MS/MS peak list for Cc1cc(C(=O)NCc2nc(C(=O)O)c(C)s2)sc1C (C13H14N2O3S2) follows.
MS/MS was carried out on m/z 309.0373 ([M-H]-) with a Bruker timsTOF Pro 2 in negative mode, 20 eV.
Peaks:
71.991 [2];
210.005 [11];
231.060 [4];
236.008 [2] "C10H8N2OS2-";
250.025 [29] "C11H10N2OS2-";
265.048 [100] "C12H13N2OS2-"
CCS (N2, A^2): 178.2
